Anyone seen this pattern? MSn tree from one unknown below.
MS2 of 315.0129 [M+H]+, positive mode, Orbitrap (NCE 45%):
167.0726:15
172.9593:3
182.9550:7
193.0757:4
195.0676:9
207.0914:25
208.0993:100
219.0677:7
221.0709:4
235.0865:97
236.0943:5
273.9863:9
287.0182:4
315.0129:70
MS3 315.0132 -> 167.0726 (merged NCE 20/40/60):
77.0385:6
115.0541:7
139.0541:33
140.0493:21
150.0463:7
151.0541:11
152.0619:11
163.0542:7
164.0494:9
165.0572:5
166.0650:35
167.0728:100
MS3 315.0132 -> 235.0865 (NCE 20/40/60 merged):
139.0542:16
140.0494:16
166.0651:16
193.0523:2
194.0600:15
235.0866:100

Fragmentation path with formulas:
C15H12BrN2O+ -(BrH)-> C15H11N2O+
formula: C15H11BrN2O
smiles: Cc1nn(-c2ccc(Br)cc2)c2c(=O)ccccc12
